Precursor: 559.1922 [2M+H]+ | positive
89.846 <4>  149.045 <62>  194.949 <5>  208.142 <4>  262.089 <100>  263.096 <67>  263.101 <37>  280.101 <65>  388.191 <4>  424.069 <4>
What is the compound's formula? C14H17NO3S. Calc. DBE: 7. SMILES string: c1ccc2c(c1)C(C(=O)NCC(C)C(=O)O)SCC2. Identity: 3-[(3,4-dihydro-1H-2-benzothiopyran-1-yl)formamido]-2-methylpropanoic acid. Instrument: Bruker timsTOF Pro 2. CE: 40 eV. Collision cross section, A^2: 222.1.
